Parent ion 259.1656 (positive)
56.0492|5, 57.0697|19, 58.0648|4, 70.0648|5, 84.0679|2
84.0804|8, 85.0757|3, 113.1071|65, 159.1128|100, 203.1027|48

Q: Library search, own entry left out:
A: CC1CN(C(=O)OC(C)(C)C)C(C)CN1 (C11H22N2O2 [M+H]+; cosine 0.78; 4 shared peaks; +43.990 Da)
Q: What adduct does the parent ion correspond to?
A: [M+H]+
Q: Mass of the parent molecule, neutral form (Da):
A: 258.1580
Q: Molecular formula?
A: C12H22N2O4
Q: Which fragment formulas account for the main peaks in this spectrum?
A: 203.1027 C8H15N2O4+, 159.1128 C7H15N2O2+, 113.1071 C6H13N2+, 84.0804 C5H10N+, 57.0697 C4H9+
Q: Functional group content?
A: carboxylic acid; tertiary amine; carbamate; piperazine
Q: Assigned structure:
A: CC(C(=O)O)N1CCN(C(=O)OC(C)(C)C)CC1
Q: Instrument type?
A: Orbitrap ID-X
Q: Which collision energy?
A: stepped or merged NCE 15/20/60
